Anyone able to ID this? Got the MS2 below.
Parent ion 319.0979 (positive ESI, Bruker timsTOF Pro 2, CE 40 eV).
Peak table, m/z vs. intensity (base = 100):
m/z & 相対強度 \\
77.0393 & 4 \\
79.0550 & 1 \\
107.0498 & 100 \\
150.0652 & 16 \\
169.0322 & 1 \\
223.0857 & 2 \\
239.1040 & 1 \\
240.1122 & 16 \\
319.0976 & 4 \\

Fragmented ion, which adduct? [M+H]+. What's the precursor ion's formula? C13H15N6O2S+. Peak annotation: 240.1122 C12H12N6+, 77.0393 C6H5+. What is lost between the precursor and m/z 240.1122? CH3O2S. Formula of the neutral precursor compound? C13H14N6O2S. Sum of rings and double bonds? 10. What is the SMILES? CS(=O)(=O)c1ccc(CNc2nc(N)nc3nc[nH]c23)cc1. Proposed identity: N6-[(4-methanesulfonylphenyl)methyl]-7H-purine-2,6-diamine.
